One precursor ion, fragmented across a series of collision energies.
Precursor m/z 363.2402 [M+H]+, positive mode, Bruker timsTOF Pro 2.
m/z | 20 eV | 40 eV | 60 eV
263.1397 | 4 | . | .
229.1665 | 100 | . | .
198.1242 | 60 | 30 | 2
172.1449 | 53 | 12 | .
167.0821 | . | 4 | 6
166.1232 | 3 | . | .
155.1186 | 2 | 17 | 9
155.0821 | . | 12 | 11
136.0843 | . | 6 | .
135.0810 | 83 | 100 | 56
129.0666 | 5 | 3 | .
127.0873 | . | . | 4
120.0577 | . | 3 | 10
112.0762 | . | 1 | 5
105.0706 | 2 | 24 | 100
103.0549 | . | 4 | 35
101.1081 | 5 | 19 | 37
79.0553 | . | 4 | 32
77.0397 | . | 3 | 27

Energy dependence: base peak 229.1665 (C10H21N4O2+) at low CE -> 105.0706 (C8H9+) at high CE.
1. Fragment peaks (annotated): 229.1665 C10H21N4O2+; 198.1242 C9H16N3O2+; 172.1449 C8H18N3O+; 155.1186 C8H15N2O+; 155.0821 C7H11N2O2+; 135.0810 C9H11O+; 105.0706 C8H9+; 103.0549 C8H7+
2. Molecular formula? C19H30N4O3
3. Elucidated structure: COc1ccccc1C(C)N(C)C(=O)NCCC(=O)N1CCN(C)CC1
